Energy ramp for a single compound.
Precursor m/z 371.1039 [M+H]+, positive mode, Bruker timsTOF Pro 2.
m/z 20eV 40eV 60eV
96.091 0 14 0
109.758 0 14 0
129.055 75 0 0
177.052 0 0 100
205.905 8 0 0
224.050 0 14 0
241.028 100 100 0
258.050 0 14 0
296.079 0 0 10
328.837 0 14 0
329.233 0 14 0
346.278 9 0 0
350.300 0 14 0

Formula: C17H17F3N2O2S
Smiles: NC(=O)C1CN(Cc2ccc(-c3ccc(C(F)(F)F)cc3)s2)CCO1
